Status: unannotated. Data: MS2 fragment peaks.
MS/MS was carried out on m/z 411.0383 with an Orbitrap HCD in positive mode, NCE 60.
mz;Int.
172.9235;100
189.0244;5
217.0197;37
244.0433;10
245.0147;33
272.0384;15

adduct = [M+H]+
neutral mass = 410.0300
precursor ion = C17H20BrN2O3S+
fragments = 272.0384 C14H10NO3S+, 245.0147 C12H7NO3S+, 217.0197 C11H7NO2S+, 189.0244 C10H7NOS+, 172.9235 C5H2BrO2+
formula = C17H19BrN2O3S
rdbe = 9
groups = amide; furan; thiophene; aryl bromide
smiles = CCCC1CCc2c(sc(NC(=O)c3ccc(Br)o3)c2C(N)=O)C1
